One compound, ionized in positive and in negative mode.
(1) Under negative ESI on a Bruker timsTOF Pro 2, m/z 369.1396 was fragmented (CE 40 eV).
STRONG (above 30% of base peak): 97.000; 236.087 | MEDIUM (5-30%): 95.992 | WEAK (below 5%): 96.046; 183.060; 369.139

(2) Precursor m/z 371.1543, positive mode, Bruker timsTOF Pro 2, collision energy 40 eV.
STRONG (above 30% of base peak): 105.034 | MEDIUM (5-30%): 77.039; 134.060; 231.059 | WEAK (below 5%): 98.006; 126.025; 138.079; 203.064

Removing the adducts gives 370.1469 from 369.1396 as [M-H]-; 370.1470 from 371.1543 as [M+H]+.
Formula: C19H22N4O2S
Fragments: from the [M+H]+ precursor, 231.059 C12H11N2OS+, 134.060 C8H8NO+, 105.034 C7H5O+, 98.006 C4H4NS+, 77.039 C6H5+
Smiles: O=C(NCc1nc(CN2CCN3C(=O)CCC3C2)cs1)c1ccccc1
